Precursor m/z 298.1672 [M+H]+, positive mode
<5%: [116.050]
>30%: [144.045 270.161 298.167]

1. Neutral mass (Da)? 297.1590
2. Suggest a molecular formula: C16H19N5O
3. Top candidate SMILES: O=C(c1ccc(-n2ccnn2)cc1)N1CCCC2CNCC21
4. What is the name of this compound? 1-{4-[(4aS,7aS)-octahydro-1H-pyrrolo[3,4-b]pyridine-1-carbonyl]phenyl}-1H-1,2,3-triazole
5. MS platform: Bruker timsTOF Pro 2
6. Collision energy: 20 eV
7. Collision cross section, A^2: 176.7
